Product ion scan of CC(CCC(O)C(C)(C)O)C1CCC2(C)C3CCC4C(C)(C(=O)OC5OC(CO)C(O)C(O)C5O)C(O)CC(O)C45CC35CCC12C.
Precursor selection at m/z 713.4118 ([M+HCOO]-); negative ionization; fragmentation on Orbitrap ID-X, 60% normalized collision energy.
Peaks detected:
- above 30% of base peak: 73.029
- 5-30%: 59.013,87.045,71.013
- below 5%: 371.257,505.353,299.235,57.034,85.029,385.271
